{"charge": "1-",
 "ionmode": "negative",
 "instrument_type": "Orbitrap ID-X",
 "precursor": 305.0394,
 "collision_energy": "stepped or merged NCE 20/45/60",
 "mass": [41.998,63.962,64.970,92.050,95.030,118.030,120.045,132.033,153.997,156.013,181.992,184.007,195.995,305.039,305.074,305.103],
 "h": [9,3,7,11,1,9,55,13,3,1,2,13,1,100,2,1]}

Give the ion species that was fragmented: [M-H]-. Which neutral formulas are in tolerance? C11H15ClF4OS (-0.5 ppm), C9H11F5N2O2S (+1.8 ppm), C14H11FN2O3S (-2.5 ppm), C16H12ClFO3 (+2.5 ppm); 40 CHNOPSFCl formulas within 5 ppm. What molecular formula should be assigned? C14H11FN2O3S. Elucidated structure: O=C1Nc2ccccc2S(=O)(=O)N1Cc1ccc(F)cc1.
